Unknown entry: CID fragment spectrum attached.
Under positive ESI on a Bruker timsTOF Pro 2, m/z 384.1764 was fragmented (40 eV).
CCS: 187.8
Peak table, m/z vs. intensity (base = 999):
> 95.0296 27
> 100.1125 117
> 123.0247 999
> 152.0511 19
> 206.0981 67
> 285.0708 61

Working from [M+H]+: M = 384.1764 - 1.0073 = 383.1691 Da.
75 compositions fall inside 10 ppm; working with C18H26FN3O3S (+3.2 ppm; RDBE 7).
Fragment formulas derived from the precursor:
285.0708 C12H14FN2O3S+, loss of C6H13N
206.0981 C12H13FNO+, loss of C6H14N2O2S
123.0247 C7H4FO+, loss of C11H23N3O2S
100.1125 C6H14N+, loss of C12H13FN2O3S
Assign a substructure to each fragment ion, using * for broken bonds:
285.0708 *S(=O)(=O)NC1CCN(C(=O)c2ccccc2F)CC1
206.0981 *C1CCN(C(=O)c2ccccc2F)CC1
123.0247 *C(=O)c1ccccc1F
100.1125 *N1CCCCCC1
The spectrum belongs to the C18H26FN3O3S compound O=C(c1ccccc1F)N1CCC(NS(=O)(=O)N2CCCCCC2)CC1.
